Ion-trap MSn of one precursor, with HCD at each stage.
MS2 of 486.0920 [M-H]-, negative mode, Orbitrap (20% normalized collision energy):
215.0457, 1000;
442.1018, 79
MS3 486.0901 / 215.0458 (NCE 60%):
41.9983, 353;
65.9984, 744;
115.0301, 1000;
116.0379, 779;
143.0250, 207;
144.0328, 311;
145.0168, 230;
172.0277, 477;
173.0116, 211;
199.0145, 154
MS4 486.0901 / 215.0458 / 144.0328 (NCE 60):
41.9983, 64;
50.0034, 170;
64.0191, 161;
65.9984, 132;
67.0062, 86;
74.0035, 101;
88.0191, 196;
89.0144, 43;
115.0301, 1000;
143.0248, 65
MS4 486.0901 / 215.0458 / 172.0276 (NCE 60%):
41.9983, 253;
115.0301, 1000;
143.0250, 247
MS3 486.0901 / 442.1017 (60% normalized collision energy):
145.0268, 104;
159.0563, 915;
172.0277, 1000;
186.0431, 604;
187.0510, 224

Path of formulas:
C23H15F3N3O6-, minus CO2 gives C22H15F3N3O4-
{"formula": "C23H16F3N3O6", "smiles": "Cn1c(=O)oc2cc(-n3cc(C(=O)O)c(=O)n(C4CCc5c4cccc5C(F)(F)F)c3=O)ccc21", "name": "Fulacimstat"}
